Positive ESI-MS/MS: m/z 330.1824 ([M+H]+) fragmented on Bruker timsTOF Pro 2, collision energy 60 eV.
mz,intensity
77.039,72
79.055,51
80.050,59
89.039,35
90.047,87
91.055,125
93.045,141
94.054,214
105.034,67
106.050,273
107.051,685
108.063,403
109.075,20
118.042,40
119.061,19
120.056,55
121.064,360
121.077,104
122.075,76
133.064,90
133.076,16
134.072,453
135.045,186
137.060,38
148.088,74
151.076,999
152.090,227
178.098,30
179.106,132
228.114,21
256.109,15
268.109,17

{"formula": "C18H23N3O3", "groups": "methoxy; aniline nitrogen; benzene ring; pyridine; morpholine", "smiles": "COc1ccc(CNc2ccc(N3CCOCC3)nc2)cc1OC"}
